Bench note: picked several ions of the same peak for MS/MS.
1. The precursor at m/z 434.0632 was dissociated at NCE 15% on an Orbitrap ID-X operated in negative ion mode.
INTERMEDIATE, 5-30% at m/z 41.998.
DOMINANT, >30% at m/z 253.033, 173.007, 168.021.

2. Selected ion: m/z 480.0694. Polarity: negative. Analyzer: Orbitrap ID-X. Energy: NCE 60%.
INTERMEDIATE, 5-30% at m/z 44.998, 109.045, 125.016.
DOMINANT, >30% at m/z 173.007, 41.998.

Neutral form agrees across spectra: 435.0705 from 434.0632 as [M-H]-; 435.0712 from 480.0694 as [M+HCOO]-.
FORMULA: C21H19ClFNO4S
FRAGMENTS: from the [M-H]- precursor, 41.998 CNO-
SMILES: Cc1cc(S(=O)(=O)C(CNC(=O)Cc2ccc(Cl)cc2)c2ccco2)ccc1F
